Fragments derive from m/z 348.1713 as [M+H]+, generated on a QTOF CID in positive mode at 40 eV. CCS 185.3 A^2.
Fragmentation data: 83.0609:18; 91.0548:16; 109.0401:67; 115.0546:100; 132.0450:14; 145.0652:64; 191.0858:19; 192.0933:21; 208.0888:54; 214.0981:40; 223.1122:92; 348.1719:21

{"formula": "C21H21N3O2", "smiles": "COc1ccc2c(c1)CN(C(=O)c1ccnn1C)C(c1ccccc1)C2", "name": "7-methoxy-2-(1-methyl-1H-pyrazole-5-carbonyl)-3-phenyl-1,2,3,4-tetrahydroisoquinoline"}
